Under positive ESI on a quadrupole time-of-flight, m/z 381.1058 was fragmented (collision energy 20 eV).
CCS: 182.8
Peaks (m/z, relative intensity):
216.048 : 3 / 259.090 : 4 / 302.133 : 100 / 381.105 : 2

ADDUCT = [M+H]+
FORMULA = C16H20N4O3S2
PRECURSOR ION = C16H21N4O3S2+
FRAGMENTS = 302.133 C16H20N3OS+; 259.090 C14H15N2OS+
RDBE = 9
SMILES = Cc1ccc(Cc2nc(C(=O)N3CCN(S(N)(=O)=O)CC3)cs2)cc1
